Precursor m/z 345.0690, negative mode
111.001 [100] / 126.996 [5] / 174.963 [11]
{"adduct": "[M-H]-", "candidate_formulas": "C14H19ClN2O4S (+2.5 ppm), C16H15F4O2P (+4.9 ppm), C19H19ClO2S (-9.1 ppm), C12H18F4N2OS2 (-9.8 ppm); 118 CHNOPSFCl formulas within 10 ppm", "formula": "C14H19ClN2O4S", "fragments": "174.963 C6H4ClO2S-, 111.001 C6H4Cl-", "smiles": "CC(C)=CCNC(=O)C(CO)NS(=O)(=O)c1ccc(Cl)cc1", "instrument": "Bruker timsTOF Pro 2", "collision_energy": "60 eV", "ccs": "179.0"}
